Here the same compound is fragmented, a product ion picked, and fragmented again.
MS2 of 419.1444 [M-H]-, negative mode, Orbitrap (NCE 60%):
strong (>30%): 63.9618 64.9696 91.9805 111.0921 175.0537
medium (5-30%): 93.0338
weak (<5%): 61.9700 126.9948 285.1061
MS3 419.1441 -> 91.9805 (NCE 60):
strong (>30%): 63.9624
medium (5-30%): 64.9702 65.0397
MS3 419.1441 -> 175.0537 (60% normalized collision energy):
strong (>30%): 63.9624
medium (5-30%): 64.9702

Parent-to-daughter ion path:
C21H24FN2O4S- -(C20H22FNO2)-> CH2NO2S-
C21H24FN2O4S- -(C15H13FO2)-> C6H11N2O2S-
Formula: C21H25FN2O4S
Smiles: O=C(COc1ccccc1)N1CCC(CNS(=O)(=O)Cc2cccc(F)c2)CC1
